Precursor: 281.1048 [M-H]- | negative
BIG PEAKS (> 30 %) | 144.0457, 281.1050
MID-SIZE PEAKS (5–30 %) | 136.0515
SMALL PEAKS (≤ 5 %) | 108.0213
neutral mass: 282.1117
formula: C15H14N4O2
fragments: 144.0457 C9H6NO-; 136.0515 C6H6N3O-; 108.0213 C4H2N3O-
smiles: CCn1cc(NC(=O)c2cc(O)nc3ccccc23)cn1
name: N-(1-ethyl-1H-pyrazol-4-yl)-2-hydroxyquinoline-4-carboxamide
instrument: Bruker timsTOF Pro 2
collision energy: 20 eV
ccs: 169.9
